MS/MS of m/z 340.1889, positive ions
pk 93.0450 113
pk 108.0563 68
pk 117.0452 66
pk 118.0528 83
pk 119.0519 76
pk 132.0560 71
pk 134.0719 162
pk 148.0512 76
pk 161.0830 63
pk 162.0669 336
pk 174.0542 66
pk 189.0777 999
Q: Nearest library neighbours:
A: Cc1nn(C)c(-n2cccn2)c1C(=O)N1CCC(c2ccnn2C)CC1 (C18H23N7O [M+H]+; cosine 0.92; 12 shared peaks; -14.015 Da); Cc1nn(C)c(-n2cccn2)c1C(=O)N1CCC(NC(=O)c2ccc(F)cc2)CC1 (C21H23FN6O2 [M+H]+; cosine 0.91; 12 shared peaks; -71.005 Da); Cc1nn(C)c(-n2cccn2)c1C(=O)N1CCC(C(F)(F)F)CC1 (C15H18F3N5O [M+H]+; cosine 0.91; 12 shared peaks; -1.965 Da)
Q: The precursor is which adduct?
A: [M+H]+
Q: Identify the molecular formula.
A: C17H21N7O
Q: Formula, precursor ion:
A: C17H22N7O+
Q: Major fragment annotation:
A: 189.0777 C9H9N4O+, 162.0669 C8H8N3O+, 134.0719 C7H8N3+, 118.0528 C7H6N2+, 93.0450 C5H5N2+
Q: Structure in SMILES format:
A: Cc1nn(C)c(-n2cccn2)c1C(=O)N1CCC(c2ccn[nH]2)CC1
Q: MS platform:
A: Bruker timsTOF Pro 2
Q: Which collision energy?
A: 60 eV
Q: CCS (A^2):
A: 179.7
